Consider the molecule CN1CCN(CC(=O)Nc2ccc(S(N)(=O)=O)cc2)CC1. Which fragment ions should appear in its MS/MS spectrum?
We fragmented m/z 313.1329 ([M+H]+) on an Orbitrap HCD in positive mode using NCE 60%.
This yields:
+++ (>30%):
70.0648 [C4H8N+]
++ (5-30%):
98.0835 [C5H10N2+]	113.1070 [C6H13N2+]
+ (<5%):
42.0337 [C2H4N+]	58.0648 [C3H8N+]
